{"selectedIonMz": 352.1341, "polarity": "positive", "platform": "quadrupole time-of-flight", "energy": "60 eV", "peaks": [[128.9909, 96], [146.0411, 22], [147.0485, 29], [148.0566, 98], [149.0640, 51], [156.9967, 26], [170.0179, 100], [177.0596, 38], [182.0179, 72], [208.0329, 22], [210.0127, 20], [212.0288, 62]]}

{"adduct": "[M+H]+", "formula": "C16H19ClFN5O", "smiles": "Cc1c(C(=O)N2CC(C)NC(C)C2)nnn1-c1ccc(F)c(Cl)c1"}
